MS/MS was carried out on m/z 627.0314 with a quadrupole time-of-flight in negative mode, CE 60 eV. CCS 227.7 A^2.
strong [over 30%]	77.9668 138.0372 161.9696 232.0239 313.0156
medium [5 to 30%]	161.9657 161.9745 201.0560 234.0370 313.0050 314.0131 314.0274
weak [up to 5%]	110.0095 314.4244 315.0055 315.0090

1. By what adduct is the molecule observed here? [2M-H]-
2. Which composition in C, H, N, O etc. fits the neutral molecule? C12H11FN2O3S2
3. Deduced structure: NS(=O)(=O)c1ccc(CNC(=O)c2ccc(F)cc2)s1
